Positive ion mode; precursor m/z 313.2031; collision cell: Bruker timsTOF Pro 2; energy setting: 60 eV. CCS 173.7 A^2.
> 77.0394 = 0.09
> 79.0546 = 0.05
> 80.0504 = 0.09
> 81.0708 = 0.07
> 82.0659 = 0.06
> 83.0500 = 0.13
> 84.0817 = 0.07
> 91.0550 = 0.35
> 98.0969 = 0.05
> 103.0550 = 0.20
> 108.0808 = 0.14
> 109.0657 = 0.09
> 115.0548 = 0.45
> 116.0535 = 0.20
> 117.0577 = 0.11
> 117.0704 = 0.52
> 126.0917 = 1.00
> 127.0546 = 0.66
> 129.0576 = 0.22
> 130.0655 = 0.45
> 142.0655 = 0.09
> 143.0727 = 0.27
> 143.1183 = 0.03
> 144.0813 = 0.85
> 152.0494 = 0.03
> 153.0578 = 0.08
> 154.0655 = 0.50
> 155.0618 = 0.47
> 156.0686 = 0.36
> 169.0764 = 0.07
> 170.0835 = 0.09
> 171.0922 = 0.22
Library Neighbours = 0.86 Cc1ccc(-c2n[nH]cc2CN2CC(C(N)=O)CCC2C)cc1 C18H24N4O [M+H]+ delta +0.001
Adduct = [M+H]+
Candidate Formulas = C18H24N4O (+2.6 ppm), C18H32S2 (+4.1 ppm), C15H30F2O2S (+7.6 ppm); 19 CHNOPSFCl formulas within 10 ppm
Formula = C18H24N4O
Fragments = 156.0686 C10H8N2+, 155.0618 C10H7N2+, 154.0655 C11H8N+, 126.0917 C7H12NO+, 91.0550 C7H7+
Smiles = Cc1cccc(-c2[nH]ncc2CN2CCCC(CC(N)=O)C2)c1
